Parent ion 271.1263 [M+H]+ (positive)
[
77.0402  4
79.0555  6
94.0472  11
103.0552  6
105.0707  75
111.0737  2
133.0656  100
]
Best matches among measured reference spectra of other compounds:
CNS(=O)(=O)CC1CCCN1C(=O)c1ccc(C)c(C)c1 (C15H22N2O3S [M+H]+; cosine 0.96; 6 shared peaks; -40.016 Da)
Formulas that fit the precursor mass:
C12H21ClF2O2 (-2.9 ppm), C13H16F2N2O2 (+3.8 ppm), C8H17ClF2N6 (+7.0 ppm), C6H13F3N8O (+9.6 ppm), C8H14F4N6 (-9.6 ppm); 22 CHNOPSFCl formulas within 10 ppm
What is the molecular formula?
C13H16F2N2O2
Annotated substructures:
amide, primary amine, benzene ring
SMILES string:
NCC(F)(F)CNC(=O)C1CCOc2ccccc21
Instrument:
Bruker timsTOF Pro 2
CE:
40 eV
Collision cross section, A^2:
160.5
